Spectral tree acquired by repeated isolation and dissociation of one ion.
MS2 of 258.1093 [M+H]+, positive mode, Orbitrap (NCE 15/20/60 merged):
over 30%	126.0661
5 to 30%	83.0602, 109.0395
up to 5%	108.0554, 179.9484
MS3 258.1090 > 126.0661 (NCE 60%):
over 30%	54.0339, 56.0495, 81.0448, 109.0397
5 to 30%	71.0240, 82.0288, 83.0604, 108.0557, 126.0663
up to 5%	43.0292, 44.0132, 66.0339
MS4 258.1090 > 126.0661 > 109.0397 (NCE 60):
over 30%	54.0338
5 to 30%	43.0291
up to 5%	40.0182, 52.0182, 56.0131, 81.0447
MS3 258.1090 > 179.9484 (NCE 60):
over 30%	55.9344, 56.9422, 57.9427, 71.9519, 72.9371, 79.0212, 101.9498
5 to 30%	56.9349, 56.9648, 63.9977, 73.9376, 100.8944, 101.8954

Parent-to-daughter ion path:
C10H16N3O5+ -(C5H8O4)-> C5H8N3O+ -(H3N)-> C5H5N2O+
What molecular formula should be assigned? C10H15N3O5
Molecular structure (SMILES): Cc1cn(C2OC(CO)C(O)C2O)c(=O)nc1N
Library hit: 5-Methylcytidine
